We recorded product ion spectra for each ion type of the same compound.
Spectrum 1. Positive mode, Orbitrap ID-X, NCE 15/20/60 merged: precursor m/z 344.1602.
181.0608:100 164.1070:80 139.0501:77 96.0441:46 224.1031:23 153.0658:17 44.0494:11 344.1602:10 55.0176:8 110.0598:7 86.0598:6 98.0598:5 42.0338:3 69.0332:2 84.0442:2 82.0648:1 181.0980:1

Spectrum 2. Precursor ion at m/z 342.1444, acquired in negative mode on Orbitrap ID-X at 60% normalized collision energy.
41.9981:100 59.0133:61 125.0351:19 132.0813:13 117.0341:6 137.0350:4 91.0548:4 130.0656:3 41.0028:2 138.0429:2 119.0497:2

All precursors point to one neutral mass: 343.1529 from 344.1602 as [M+H]+; 343.1517 from 342.1444 as [M-H]-.
Elemental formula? C18H21N3O4. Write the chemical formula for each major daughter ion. from the [M-H]- precursor, 137.0350 C6H5N2O2-; 132.0813 C9H10N-; 125.0351 C5H5N2O2-; 117.0341 C8H5O-; 41.9981 CNO-. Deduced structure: Cc1[nH]c(=O)[nH]c(=O)c1CCC(=O)N1CCOCC1c1ccccc1. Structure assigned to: 6-methyl-5-[3-oxo-3-(3-phenylmorpholin-4-yl)propyl]-1,2,3,4-tetrahydropyrimidine-2,4-dione.
